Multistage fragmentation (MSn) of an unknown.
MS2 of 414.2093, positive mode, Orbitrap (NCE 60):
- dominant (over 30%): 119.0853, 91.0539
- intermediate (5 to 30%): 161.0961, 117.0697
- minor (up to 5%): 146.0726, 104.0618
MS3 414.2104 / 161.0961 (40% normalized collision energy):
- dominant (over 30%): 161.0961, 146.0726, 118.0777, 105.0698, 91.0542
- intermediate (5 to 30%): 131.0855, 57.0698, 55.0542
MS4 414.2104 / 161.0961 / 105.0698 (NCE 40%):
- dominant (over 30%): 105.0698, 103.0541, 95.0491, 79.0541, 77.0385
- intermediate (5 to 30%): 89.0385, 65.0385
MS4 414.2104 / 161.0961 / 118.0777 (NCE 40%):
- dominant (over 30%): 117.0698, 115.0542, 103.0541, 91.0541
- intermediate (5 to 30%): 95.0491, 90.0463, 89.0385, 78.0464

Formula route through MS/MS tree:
C24H32NO3S+, minus C13H19NO2S gives C11H13O+, minus C3H4O gives C8H9+
C24H32NO3S+, minus C13H19NO2S gives C11H13O+, minus C2H3O gives C9H10+
What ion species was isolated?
[M+H]+
Neutral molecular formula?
C24H31NO3S
Please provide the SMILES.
CCc1ccc(CN(C(=O)c2ccc(C(C)(C)C)cc2)C2CCS(=O)(=O)C2)cc1
Assigned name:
4-tert-butyl-N-(1,1-dioxidotetrahydrothiophen-3-yl)-N-(4-ethylbenzyl)benzamide
